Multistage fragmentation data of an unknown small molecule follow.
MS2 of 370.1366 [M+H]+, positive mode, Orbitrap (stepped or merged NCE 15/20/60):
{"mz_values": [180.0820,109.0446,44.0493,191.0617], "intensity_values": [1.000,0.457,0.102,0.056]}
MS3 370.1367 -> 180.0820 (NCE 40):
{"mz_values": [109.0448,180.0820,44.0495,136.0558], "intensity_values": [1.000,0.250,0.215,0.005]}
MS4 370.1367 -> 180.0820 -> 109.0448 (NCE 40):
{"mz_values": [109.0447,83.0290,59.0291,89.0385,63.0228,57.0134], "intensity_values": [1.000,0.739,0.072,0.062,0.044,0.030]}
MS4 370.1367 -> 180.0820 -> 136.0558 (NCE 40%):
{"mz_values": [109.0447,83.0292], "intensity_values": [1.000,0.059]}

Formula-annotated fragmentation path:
C20H18F2N3O2+ -(C10H7FN2O)-> C10H11FNO+ -(C3H5NO)-> C7H6F+
C20H18F2N3O2+ -(C10H7FN2O)-> C10H11FNO+ -(C2H4O)-> C8H7FN+
- Give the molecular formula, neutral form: C20H17F2N3O2
- SMILES: O=C(Cc1ccc(F)cc1)NCCOc1ccc(-c2ccc(F)cc2)nn1
